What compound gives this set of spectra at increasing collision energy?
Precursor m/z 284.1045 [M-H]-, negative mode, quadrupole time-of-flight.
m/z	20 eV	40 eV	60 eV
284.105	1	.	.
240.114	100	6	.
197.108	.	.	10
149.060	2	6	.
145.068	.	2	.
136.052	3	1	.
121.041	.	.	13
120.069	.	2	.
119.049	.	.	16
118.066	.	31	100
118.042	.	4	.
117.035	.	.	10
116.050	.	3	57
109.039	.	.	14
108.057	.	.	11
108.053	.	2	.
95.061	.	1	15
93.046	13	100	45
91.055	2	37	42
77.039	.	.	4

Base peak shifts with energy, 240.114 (C14H14N3O-) first, then 118.066 (C8H8N-) at the top of the ramp.
{"fragments": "240.114 C14H14N3O-; 121.041 C6H5N2O-; 119.049 C8H7O-; 118.066 C8H8N-; 116.050 C8H6N-; 109.039 C5H5N2O-; 108.057 C5H6N3-; 95.061 C5H7N2-", "formula": "C15H15N3O3", "smiles": "Cc1nccc(C(=O)NC(Cc2ccccc2)C(=O)O)n1", "name": "(2R)-2-[(2-methylpyrimidin-4-yl)formamido]-3-phenylpropanoic acid"}
